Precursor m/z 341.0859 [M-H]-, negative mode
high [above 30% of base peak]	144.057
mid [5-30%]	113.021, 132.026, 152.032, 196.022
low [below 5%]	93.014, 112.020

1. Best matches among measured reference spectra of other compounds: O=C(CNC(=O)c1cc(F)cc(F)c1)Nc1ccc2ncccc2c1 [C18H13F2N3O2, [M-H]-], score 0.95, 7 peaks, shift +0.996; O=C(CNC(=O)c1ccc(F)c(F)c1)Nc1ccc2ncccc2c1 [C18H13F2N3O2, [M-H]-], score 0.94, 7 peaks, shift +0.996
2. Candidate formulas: C17H12F2N4O2 (+1.0 ppm), C10H20FN4O4PS (+1.4 ppm), C16H20Cl2N2O2 (+8.7 ppm); 97 CHNOPSFCl formulas within 10 ppm
3. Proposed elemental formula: C17H12F2N4O2
4. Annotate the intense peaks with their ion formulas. 196.022 C9H4F2NO2-, 152.032 C8H4F2N-, 144.057 C8H6N3-, 132.026 C8H3FN-, 113.021 C6H3F2-
5. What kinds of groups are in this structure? amide, benzene ring, aryl fluoride
6. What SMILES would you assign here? O=C(CNC(=O)c1cc(F)cc(F)c1)Nc1ccc2nccnc2c1
7. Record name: 2-[(3,5-difluorophenyl)formamido]-N-(quinoxalin-6-yl)acetamide
8. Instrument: Bruker timsTOF Pro 2
9. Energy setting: 40 eV
10. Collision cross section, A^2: 179.7
